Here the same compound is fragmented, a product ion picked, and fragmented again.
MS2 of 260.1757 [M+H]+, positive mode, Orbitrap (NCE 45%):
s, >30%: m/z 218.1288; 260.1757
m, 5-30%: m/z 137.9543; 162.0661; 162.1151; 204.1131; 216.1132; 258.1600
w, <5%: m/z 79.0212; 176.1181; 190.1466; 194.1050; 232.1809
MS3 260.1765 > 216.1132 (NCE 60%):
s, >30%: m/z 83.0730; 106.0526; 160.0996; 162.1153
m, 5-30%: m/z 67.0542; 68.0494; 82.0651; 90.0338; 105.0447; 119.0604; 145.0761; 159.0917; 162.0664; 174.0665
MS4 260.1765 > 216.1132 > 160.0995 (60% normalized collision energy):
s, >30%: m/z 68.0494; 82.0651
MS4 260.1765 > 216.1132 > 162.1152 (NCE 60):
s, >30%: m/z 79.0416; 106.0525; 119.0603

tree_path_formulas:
C15H22N3O+ -(C3H8)-> C12H14N3O+ -(C2H2NO)-> C10H12N2+
C15H22N3O+ -(C3H8)-> C12H14N3O+ -(C2NO)-> C10H14N2+
Which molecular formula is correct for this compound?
C15H21N3O
Putative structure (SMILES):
CC1CN(C(=O)c2ccnc(N3CCC(C)C3)c2)C1
